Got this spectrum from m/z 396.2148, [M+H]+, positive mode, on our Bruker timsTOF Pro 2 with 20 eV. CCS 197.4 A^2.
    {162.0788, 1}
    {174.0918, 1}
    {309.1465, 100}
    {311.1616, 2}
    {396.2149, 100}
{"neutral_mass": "395.2070", "formula": "C20H25N7O2", "groups": "amide; tertiary amine; benzene ring; morpholine; imidazole; pyrimidine", "smiles": "Cc1ccc(CN2CCOCC2)cc1NC(=O)C(C)n1cnc2c(N)ncnc21"}
